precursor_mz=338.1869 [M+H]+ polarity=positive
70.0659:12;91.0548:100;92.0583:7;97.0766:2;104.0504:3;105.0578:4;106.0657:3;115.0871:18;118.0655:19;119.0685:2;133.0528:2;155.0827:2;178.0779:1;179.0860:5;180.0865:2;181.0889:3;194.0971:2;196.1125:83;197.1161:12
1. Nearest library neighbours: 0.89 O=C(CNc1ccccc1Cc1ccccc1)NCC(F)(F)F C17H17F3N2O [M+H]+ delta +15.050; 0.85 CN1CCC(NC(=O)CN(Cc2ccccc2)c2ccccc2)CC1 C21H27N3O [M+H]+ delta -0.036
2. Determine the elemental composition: C20H23N3O2
3. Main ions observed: 196.1125 C14H14N+, 118.0655 C8H8N+, 115.0871 C5H11N2O+, 91.0548 C7H7+, 70.0659 C4H8N+
4. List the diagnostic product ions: 91.0548 = benzyl/tropylium
5. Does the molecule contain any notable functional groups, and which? amide, lactam, aniline nitrogen, benzene ring
6. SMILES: O=C(CN(Cc1ccccc1)c1ccccc1)NC1CCCNC1=O
7. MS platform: Bruker timsTOF Pro 2
8. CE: 40 eV
9. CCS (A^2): 183.7
